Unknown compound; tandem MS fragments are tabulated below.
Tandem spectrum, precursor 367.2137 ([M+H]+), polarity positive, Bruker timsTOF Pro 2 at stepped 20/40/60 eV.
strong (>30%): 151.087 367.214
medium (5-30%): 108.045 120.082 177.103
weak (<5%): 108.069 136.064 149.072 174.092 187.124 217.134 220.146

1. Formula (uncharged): C21H26N4O2
2. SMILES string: c1cc(C)ccc1N1CCC(N2CCN(c3cc(OC)ccn3)CC2)C1=O
